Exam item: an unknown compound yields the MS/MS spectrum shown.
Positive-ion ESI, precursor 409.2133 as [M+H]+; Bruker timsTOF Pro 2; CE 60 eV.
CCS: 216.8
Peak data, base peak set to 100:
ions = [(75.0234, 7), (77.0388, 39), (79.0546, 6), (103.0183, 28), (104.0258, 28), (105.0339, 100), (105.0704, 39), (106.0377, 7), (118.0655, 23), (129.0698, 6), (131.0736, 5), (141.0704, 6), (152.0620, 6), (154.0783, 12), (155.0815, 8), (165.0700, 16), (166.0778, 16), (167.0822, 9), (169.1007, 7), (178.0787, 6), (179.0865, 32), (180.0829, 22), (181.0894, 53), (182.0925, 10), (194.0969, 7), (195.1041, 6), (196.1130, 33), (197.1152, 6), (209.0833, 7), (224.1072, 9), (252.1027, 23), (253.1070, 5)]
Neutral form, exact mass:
408.2049
Precursor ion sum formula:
C24H29N2O4+
Key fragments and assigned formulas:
181.0894 C13H11N+, 105.0339 C7H5O+, 77.0388 C6H5+
Formula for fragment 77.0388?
C6H5+
Name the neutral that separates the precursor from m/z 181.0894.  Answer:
C11H18NO4
Characteristic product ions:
105.0339 = benzoyl, 77.0388 = phenyl
What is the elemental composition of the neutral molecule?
C24H28N2O4
What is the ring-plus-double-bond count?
12
Please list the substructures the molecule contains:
ester; amide; methoxy; benzene ring; pyrrolidine
What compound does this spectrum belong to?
rac-methyl (3R,4R)-3,4-dimethyl-1-(4-{[(3-methylphenyl)methyl]carbamoyl}benzoyl)pyrrolidine-3-carboxylate
Identify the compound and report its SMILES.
COC(=O)C1(C)CN(C(=O)c2ccc(C(=O)NCc3cccc(C)c3)cc2)CC1C
